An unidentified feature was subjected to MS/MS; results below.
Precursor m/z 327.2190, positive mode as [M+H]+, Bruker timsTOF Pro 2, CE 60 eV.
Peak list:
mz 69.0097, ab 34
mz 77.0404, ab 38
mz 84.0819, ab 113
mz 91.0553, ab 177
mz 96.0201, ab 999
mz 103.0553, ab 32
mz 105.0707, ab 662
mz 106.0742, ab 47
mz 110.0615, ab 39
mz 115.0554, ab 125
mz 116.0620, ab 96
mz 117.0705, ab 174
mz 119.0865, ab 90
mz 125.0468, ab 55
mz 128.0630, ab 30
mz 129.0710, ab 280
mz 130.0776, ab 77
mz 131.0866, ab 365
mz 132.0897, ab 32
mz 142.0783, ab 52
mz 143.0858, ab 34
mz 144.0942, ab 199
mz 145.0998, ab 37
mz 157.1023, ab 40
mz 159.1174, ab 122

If [M+H]+ is correct, the neutral compound is 327.2190 - 1.0073 = 326.2117 Da.
Even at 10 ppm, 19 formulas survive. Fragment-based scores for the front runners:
C16H27FN4O2 -0.2 ppm, 86%
C19H26N4O +3.3 ppm, 91%
C16H30N4OS -7.1 ppm, 77%
The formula C19H26N4O best accounts for the observed fragments, at +3.3 ppm and RDBE 9.
Fragments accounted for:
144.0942 C11H12+, loss of C8H15N4O
131.0866 C10H11+, loss of C9H16N4O
129.0710 C10H9+, loss of C9H18N4O
117.0705 C9H9+, loss of C10H18N4O
105.0707 C8H9+, loss of C11H18N4O
96.0201 C3H2N3O+, loss of C16H25N
91.0553 C7H7+, loss of C12H20N4O; benzyl/tropylium
The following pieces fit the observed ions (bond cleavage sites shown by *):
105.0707 *C(*)c1ccccc1C
96.0201 *C(=O)c1ncn(*)n1
91.0553 *c1ccccc1C
Match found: C19H26N4O / Cc1ccccc1C1CCN(C(=O)c2ncn(C(C)(C)C)n2)CC1
